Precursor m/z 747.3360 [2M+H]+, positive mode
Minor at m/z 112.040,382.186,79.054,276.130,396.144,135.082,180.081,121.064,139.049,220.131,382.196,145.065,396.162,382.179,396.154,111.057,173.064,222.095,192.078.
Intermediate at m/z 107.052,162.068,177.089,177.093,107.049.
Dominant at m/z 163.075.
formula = C19H23N3O5
rdbe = 10
groups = amide, methoxy, benzene ring
smiles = CC=Cc1ccc(OCC(=O)N(C)CC(=O)Nc2cc(C)on2)c(OC)c1
instrument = Bruker timsTOF Pro 2
collision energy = 60 eV
ccs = 267.2
